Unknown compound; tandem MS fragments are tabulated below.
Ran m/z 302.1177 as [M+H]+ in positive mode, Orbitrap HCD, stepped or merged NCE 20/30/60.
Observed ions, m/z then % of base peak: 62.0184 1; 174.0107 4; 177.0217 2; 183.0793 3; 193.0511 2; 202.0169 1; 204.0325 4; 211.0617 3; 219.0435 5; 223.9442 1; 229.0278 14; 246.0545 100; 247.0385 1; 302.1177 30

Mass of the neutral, [M+H]+ basis: 302.1177 - 1.0073 = 301.1104 Da
Even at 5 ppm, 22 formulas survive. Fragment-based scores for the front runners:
C10H13F2N7O2 +1.8 ppm, 93%
C12H19N3O4S +2.6 ppm, 89%
C15H16ClN5 +3.3 ppm, 96%
C15H15F4NO +4.8 ppm, 90%
Chosen: C15H16ClN5. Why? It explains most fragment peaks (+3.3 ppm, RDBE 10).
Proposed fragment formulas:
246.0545 C11H9ClN5+, loss of butene (C4H8)
229.0278 C11H6ClN4+, loss of C4H11N
Portions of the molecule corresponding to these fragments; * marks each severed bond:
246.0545 *n1nc(-c2ccc(Cl)cc2)c2c(N)ncnc21
229.0278 *c1ncnc2c1c(-c1ccc(Cl)cc1)nn2*
Compound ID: PP-2; molecular formula C15H16ClN5; SMILES CC(C)(C)n1nc(-c2ccc(Cl)cc2)c2c(N)ncnc21
What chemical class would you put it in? Organoheterocyclic compounds > Azoles > Pyrazoles
